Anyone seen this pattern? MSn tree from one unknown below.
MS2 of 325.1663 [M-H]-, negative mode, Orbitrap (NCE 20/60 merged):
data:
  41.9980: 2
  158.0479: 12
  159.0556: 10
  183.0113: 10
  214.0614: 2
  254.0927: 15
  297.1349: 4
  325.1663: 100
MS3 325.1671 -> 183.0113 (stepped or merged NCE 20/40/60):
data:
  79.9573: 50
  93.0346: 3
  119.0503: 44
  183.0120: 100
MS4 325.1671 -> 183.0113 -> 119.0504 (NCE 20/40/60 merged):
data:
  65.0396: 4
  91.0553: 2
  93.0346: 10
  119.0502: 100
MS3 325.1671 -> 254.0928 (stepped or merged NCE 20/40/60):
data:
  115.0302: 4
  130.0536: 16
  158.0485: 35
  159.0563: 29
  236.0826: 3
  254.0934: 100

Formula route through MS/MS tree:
C18H21N4O2- -(C4H9N)-> C14H12N3O2-
From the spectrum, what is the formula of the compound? C18H22N4O2. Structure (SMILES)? Cc1ccc2c(=O)c(C(=O)N3CCC(N4CCCC4)C3)c[nH]c2n1.
